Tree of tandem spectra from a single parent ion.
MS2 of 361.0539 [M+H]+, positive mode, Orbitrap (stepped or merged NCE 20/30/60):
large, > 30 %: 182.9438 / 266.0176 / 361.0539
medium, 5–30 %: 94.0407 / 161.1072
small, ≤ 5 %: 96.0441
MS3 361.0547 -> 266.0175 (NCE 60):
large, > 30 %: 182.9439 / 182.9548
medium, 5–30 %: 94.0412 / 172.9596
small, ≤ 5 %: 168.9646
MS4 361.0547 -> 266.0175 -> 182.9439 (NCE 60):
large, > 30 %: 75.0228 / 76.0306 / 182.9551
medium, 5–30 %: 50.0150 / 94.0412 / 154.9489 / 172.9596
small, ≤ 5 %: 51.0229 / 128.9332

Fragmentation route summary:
C17H18BrN2O2+ -(C5H5NO)-> C12H13BrNO+ -(C5H9N)-> C7H4BrO+
What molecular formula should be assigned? C17H17BrN2O2
Output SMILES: O=C(c1ccccc1Br)N1CCC(COc2ccccn2)C1
